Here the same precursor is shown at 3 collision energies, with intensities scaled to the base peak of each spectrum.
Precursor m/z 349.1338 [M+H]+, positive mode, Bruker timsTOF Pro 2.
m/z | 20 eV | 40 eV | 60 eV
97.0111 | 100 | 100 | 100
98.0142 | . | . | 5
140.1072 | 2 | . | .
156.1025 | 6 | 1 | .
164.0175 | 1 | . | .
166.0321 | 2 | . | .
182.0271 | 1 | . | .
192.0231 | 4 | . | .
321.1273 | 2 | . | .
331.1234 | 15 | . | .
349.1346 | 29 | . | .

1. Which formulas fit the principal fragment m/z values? 331.1234 C16H19N4O2S+; 97.0111 C5H5S+
2. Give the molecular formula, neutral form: C16H20N4O3S
3. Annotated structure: O=C(O)CCC1CCCN(C(=O)c2cn(Cc3cccs3)nn2)C1
